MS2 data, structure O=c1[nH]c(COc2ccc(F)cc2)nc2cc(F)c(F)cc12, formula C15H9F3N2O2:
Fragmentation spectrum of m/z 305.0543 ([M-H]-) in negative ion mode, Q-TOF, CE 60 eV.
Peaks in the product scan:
LOW ABUNDANCE, up to 5%: [248.0305, 181.0231, 153.0233, 138.0141, 131.0123, 126.0154, 113.0232, 111.0101, 99.0057]
LESS ABUNDANT, 5 to 30%: [112.0109, 112.0065, 111.0263]
ABUNDANT, over 30%: [194.0291, 193.0220 [C9H3F2N2O-], 166.0338]
Ion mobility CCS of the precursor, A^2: 163.6
